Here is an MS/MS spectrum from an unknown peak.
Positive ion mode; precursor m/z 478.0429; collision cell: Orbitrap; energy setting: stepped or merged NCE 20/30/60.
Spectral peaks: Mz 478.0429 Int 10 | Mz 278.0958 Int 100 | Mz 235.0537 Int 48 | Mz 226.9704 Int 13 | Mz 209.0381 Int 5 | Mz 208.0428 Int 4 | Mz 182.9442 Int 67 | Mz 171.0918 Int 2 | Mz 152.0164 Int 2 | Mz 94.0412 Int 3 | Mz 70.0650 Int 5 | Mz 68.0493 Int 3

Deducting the [M+H]+ adduct from the precursor gives 478.0429 - 1.0073 = 477.0356 Da.
Allowing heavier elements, C20H20BrN3O4S fits at -0.3 ppm (RDBE 12).
Proposed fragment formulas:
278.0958 C13H16N3O2S+, loss of C7H5BrO2
235.0537 C11H11N2O2S+, loss of C9H10BrNO2
226.9704 C9H8BrO2+, loss of C11H13N3O2S
209.0381 C9H9N2O2S+, loss of C11H12BrNO2
182.9442 C7H4BrO+, loss of C13H17N3O3S
Which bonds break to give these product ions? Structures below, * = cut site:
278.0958 *CCN1CCN(C2=NS(=O)(=O)c3ccccc32)CC1
235.0537 *CCN(CC*)C1=NS(=O)(=O)c2ccccc21
226.9704 *CCOC(=O)c1ccccc1Br
182.9442 *C(=O)c1ccccc1Br
So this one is 2-[4-(1,1-dioxido-1,2-benzisothiazol-3-yl)-1-piperazinyl]ethyl 2-bromobenzoate, C20H20BrN3O4S, with SMILES O=C(OCCN1CCN(C2=NS(=O)(=O)c3ccccc32)CC1)c1ccccc1Br.
